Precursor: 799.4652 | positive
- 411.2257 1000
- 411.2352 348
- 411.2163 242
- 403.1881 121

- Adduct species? [2M+Na]+
- Candidate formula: C22H32N2O4
- Formula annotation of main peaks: 411.2257 C22H32N2NaO4+
- Instrument: Bruker timsTOF Pro 2
- CE: 60 eV
